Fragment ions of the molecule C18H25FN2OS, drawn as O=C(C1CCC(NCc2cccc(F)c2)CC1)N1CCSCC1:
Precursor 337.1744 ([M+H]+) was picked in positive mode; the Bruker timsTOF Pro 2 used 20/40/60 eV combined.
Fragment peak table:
peak_mz | int | Ion
----- | ----- | -----
76.022 | 55 | C2H6NS+
77.039 | 21 | C6H5+
79.054 | 114 | C6H7+
81.070 | 462 | C6H9+
83.029 | 64 | 
104.053 | 384 | C4H10NS+
109.045 | 967 | C7H6F+
130.032 | 24 | C5H8NOS+
212.111 | 65 | C11H18NOS+
234.129 | 350 | C14H17FNO+
337.175 | 999 | C18H26FN2OS+
Collision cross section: 182.1
